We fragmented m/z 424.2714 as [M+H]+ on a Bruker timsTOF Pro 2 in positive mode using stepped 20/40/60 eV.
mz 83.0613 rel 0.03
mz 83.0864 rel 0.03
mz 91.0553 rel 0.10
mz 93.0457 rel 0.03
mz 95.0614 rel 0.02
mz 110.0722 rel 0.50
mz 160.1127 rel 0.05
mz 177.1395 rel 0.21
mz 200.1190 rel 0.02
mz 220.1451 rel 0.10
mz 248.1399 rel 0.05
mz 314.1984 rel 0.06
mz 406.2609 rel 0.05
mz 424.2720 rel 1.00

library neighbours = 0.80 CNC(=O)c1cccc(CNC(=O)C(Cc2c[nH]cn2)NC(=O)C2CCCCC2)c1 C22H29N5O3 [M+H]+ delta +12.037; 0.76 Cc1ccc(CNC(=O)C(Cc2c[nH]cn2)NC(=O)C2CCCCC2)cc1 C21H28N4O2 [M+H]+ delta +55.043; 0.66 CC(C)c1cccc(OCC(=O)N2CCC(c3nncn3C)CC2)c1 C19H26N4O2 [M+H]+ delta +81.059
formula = C24H33N5O2
fragments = 406.2609 C24H32N5O+; 314.1984 C17H24N5O+; 248.1399 C13H18N3O2+; 220.1451 C12H18N3O+; 177.1395 C11H17N2+; 160.1127 C11H14N+; 110.0722 C5H8N3+; 91.0553 C7H7+
diagnostic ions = 110.0722 = histidine immonium, 91.0553 = benzyl/tropylium
smiles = c1cccc(CN2CCC(NC(=O)C(Cc3c[nH]cn3)NC(=O)C3CCCCC3)C2)c1
